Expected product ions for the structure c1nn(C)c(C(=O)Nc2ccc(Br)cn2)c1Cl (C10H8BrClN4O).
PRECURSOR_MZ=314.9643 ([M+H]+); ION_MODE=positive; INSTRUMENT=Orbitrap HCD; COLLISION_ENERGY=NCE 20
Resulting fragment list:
>30%: m/z 296.954 [C10H7BrClN4+] 314.964 [C10H9BrClN4O+]
5-30%: m/z 117.021 [C4H6ClN2+] 143.000 [C5H4ClN2O+] 173.954
<5%: m/z 198.950 [C6H4BrN2O+]
